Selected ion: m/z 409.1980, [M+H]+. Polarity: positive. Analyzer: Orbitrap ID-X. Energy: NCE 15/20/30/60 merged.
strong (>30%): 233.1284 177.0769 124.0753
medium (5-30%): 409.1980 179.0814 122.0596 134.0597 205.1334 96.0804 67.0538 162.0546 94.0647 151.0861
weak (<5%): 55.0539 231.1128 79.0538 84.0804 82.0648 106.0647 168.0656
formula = C21H24N6O3
groups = amide; piperidine; pyrazole; pyrimidine
smiles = Cn1cc(-c2cnc(OC3CCN(C(=O)c4noc5c4CCCC5)CC3)nc2)cn1
